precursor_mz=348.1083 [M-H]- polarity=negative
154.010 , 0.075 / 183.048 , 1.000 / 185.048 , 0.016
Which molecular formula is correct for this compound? C18H20FNO3S. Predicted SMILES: CCS(=O)(=O)c1cccc(CC(=O)NCc2ccc(C)c(F)c2)c1. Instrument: Bruker timsTOF Pro 2. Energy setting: 20 eV. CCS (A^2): 182.1.
